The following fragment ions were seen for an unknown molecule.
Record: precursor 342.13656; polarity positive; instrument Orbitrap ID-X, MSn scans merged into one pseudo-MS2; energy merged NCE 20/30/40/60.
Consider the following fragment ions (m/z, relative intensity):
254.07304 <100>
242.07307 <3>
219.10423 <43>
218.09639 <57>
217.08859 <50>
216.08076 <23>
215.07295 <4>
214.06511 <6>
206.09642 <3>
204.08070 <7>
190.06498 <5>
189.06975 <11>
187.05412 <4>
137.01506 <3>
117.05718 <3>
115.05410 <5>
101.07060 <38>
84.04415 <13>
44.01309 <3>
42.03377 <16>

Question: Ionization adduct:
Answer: [M+H]+
Question: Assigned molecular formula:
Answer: C19H20ClN3O
Question: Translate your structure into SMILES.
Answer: NC(=O)CCNCC(c1ccccc1Cl)c1c[nH]c2ccccc12
